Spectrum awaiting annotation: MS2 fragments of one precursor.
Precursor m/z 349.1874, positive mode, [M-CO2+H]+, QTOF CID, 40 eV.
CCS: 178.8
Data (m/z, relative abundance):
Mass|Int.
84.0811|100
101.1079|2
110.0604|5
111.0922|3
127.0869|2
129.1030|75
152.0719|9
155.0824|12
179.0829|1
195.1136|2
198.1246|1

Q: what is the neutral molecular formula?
C19H20N8O2
Give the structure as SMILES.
O=C(Nc1cnccn1)C1CCN(C(=O)Nc2cccnc2-n2cccn2)CC1
Identity:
N4-(pyrazin-2-yl)-N1-[2-(1H-pyrazol-1-yl)pyridin-3-yl]piperidine-1,4-dicarboxamide
